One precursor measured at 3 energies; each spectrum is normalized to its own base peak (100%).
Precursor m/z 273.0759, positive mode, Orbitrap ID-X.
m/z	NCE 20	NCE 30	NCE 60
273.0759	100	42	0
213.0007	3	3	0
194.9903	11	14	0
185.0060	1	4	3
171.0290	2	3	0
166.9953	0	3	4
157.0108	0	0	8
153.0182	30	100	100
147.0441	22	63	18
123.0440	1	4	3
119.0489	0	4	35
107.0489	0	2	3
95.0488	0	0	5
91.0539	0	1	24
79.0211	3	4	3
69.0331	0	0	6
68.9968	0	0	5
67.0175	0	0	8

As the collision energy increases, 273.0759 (C15H13O5+) gives way to 153.0182 (C7H5O4+) as the dominant ion.
Adduct: [M+H]+
Fragments: 153.0182 C7H5O4+, 147.0441 C9H7O2+, 119.0489 C8H7O+, 91.0539 C7H7+
Formula: C15H12O5
Smiles: O=C(C=Cc1ccc(O)cc1)c1c(O)cc(O)cc1O
Name: naringenin chalcone
Reported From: Streptomyces venezuelae, Salvia xalapensis, Salvia leucantha and others
